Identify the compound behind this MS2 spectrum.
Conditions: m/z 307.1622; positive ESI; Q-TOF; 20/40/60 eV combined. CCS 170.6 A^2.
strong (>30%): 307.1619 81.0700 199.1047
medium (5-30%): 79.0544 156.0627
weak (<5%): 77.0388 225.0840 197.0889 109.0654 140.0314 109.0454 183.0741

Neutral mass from [M+H-NH3]+: 307.1622 + 16.0193 = 323.1815 Da.
Elemental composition C17H23F2N3O (+1.7 ppm, RDBE 7), picked from 22 formulas within 10 ppm.
Fragment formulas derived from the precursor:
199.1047 C10H13F2N2+, loss of C7H8O
156.0627 C8H8F2N+, loss of C9H13NO
81.0700 C6H9+, loss of C11H12F2N2O
79.0544 C6H7+, loss of C11H14F2N2O
77.0388 C6H5+, loss of C11H16F2N2O; phenyl
Which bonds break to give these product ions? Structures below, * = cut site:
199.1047 *N1CCN(c2cc(F)ccc2F)CC1
81.0700 *C1CCCC(*)C1
79.0544 *C1CCCC(*)C1
ID: NC1CCCC(C(=O)N2CCN(c3cc(F)ccc3F)CC2)C1  FORMULA: C17H23F2N3O
